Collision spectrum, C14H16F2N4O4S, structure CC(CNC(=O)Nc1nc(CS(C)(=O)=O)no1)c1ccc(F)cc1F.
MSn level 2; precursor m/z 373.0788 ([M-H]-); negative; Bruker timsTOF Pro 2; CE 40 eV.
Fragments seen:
63.962;0.03 = O2S-
66.010;0.06 = C2N3-
78.986;0.25 = CH3O2S-
96.020;0.37 = C3H2N3O-
97.028;0.08
117.997;0.09
176.013;1.00 = C4H6N3O3S-
CCS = 182.2
